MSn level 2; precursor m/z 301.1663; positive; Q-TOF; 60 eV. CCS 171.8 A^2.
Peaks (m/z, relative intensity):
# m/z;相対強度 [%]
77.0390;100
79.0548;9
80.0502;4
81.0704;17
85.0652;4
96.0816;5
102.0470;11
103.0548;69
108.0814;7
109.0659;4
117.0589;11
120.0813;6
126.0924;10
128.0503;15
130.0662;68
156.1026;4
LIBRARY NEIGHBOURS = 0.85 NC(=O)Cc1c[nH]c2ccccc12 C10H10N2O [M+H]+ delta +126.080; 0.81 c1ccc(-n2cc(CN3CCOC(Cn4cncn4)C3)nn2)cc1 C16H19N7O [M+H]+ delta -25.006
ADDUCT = [M+H]+
NEUTRAL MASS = 300.1586
CANDIDATE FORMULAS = C8H22ClFN8O (+0.4 ppm), C16H20N4O2 (+1.3 ppm), C8H25ClN8S (-7.1 ppm), C11H26FN2O4P (-8.0 ppm); 26 CHNOPSFCl formulas within 10 ppm
FORMULA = C16H20N4O2
PRECURSOR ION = C16H21N4O2+
DIAGNOSTIC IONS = 77.0390 = phenyl
GROUPS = carboxylic acid; tertiary amine; benzene ring; pyrrolidine
SMILES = n1nn(-c2ccccc2)cc1CN1CCCC1CCC(=O)O
NAME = 3-[(2R)-1-[(1-phenyl-1H-1,2,3-triazol-4-yl)methyl]pyrrolidin-2-yl]propanoic acid
